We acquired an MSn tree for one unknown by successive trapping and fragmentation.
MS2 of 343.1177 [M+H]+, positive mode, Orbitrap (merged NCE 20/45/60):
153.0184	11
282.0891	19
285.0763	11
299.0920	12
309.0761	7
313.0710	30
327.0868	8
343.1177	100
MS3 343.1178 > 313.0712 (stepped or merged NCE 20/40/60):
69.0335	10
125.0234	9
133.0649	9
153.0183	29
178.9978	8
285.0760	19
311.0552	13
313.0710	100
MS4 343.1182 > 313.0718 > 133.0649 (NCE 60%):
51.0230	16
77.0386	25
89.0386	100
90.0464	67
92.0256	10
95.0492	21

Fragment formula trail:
C19H19O6+ -(C2H6)-> C17H13O6+
What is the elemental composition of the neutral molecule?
C19H18O6
Structure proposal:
COc1ccc(-c2cc(=O)c3c(OC)c(OC)c(OC)cc3o2)cc1
So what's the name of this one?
Scutellarein tetramethyl ether
